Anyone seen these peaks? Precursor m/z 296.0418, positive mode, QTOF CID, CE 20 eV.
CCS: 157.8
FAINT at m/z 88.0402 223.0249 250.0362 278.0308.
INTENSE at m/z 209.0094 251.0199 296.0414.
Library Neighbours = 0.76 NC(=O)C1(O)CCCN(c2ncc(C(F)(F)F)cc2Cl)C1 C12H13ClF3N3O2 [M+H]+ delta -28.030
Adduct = [M+H]+
Neutral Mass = 295.0335
Candidate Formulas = C11H13ClF2NO2P (+1.6 ppm), C10H9ClF3N3O2 (+3.3 ppm), C15H12Cl2FN (+4.9 ppm), C12H10ClN3O4 (-4.9 ppm), C8H17ClF2NO2PS (-9.8 ppm); 50 CHNOPSFCl formulas within 10 ppm
Formula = C10H9ClF3N3O2
Fragments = 251.0199 C9H7ClF3N2O+; 223.0249 C8H7ClF3N2+; 209.0094 C7H5ClF3N2+
Smiles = NC(=O)C1(O)CN(c2ncc(C(F)(F)F)cc2Cl)C1
Name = 1-[3-chloro-5-(trifluoromethyl)pyridin-2-yl]-3-hydroxyazetidine-3-carboxamide
